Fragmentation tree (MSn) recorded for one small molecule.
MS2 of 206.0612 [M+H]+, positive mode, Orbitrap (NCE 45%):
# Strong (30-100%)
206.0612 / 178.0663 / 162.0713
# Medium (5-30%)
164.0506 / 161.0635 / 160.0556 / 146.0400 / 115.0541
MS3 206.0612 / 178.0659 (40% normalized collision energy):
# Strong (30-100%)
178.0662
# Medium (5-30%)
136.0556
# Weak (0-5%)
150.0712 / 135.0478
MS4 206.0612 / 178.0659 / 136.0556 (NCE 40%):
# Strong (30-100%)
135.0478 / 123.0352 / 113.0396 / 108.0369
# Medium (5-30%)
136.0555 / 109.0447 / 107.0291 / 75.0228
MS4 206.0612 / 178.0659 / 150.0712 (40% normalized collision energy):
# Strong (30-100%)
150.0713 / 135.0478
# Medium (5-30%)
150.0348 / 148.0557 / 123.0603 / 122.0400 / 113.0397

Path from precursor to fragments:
C11H9FNO2+, minus CO gives C10H9FNO+, minus C2H2O gives C8H7FN+
C11H9FNO2+, minus CO gives C10H9FNO+, minus CO gives C9H9FN+
Formula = C11H8FNO2
Smiles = Cc1cc(C(=O)O)c2ccc(F)cc2n1
